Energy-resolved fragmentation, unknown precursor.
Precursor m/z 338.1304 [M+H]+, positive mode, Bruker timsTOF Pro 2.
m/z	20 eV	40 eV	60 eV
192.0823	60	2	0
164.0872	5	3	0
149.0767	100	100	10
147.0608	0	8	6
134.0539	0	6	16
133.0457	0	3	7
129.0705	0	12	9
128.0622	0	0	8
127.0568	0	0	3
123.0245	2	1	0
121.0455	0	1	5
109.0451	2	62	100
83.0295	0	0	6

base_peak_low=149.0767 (C10H10F+); base_peak_high=109.0451 (C7H6F+)
- Formula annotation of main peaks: 192.0823 C11H11FNO+, 149.0767 C10H10F+, 134.0539 C9H7F+, 109.0451 C7H6F+
- MolecularFormula: C19H16FN3O2
- SMILES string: N#Cc1cccc(NC(=O)C(=O)N2CCC(c3cccc(F)c3)C2)c1
